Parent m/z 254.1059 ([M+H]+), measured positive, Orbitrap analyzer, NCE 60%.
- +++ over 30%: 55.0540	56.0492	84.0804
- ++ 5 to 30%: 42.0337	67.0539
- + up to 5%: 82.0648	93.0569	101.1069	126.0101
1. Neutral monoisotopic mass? 253.0982
2. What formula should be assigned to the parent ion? C12H17ClN3O+
3. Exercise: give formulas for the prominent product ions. 84.0804 C5H10N+; 56.0492 C3H6N+; 55.0540 C4H7+
4. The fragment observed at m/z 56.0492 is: C3H6N+
5. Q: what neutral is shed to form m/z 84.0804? C7H7ClN2O
6. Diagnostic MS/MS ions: 84.0804 = tetrahydropyridinium (piperidine type)
7. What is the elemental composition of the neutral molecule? C12H16ClN3O
8. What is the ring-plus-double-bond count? 6
9. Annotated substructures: secondary amine; urea; benzene ring; piperidine; aryl chloride
10. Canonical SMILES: O=C(Nc1cccc(Cl)c1)NC1CCNCC1
